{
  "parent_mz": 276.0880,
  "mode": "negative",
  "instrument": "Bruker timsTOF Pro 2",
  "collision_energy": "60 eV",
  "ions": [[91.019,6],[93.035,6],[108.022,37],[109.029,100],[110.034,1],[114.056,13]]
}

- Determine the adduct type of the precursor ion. [M-H]-
- So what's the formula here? C14H15NO5
- Propose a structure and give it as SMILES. N1(C(=O)C2COc3ccccc3O2)CCCC1C(=O)O
